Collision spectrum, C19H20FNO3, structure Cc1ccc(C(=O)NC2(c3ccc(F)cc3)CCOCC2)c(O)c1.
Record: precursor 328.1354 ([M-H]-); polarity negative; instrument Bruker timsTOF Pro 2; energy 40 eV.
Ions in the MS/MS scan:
105.0347 4 C7H5O-
106.0426 2 C7H6O-
107.0505 51 C7H7O-
132.0453 32 C8H6NO-
149.0606 8
150.0561 50 C8H8NO2-
202.0880 15
252.0836 7 C16H11FNO-
264.0846 2 C17H11FNO-
265.0926 7 C17H12FNO-
270.0947 21 C16H13FNO2-
283.1022 2 C17H14FNO2-
284.1102 3 C17H15FNO2-
310.1252 6 C19H17FNO2-
328.1368 100 C19H19FNO3-
Ion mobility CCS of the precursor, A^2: 179.9
